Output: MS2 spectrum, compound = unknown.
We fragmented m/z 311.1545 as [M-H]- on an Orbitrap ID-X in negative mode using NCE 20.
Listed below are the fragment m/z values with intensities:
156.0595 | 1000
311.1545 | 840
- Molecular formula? C14H24N4O2S
- Structure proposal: CC1(C)CC(NC(=O)Nc2nnc(C(C)(C)C)s2)CCO1
